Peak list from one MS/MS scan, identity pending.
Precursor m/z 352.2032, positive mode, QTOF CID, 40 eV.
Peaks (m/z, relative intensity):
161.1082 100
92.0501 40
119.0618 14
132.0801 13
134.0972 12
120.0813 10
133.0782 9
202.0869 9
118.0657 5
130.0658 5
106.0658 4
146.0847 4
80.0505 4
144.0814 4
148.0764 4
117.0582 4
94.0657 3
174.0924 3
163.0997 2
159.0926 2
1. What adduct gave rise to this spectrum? [M+H]+
2. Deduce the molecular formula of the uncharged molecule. C21H25N3O2
3. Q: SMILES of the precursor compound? COc1ccc2c(c1)CCCN2C(=O)CN(Cc1ccccn1)C1CC1
